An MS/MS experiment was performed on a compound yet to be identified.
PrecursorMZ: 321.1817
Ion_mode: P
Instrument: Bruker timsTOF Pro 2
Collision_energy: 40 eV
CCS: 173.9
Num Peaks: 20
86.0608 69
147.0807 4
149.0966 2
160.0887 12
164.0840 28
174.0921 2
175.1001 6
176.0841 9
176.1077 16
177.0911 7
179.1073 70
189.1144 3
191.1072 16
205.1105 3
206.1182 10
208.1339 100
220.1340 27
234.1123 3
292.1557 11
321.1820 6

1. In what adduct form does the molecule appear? [M+H]+
2. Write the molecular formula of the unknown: C17H24N2O4
3. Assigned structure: COc1cc2c(cc1OC)CCN(C(=O)C1CNCCO1)CC2
